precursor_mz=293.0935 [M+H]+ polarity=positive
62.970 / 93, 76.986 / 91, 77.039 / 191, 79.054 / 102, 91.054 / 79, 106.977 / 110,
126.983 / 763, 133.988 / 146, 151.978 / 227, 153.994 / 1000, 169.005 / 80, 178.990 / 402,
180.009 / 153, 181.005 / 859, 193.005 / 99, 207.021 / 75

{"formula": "C12H15F3N2OS", "fragments": "181.005 C5H4F3N2S+, 178.990 C5H2F3N2S+, 153.994 C4H3F3NS+, 151.978 C4HF3NS+, 77.039 C6H5+", "groups": "alcohol, piperidine, thiazole, trifluoromethyl", "smiles": "C1CC1(O)C1CCN(c2ncc(C(F)(F)F)s2)CC1", "instrument": "Bruker timsTOF Pro 2", "collision_energy": "60 eV", "ccs": "161.1"}
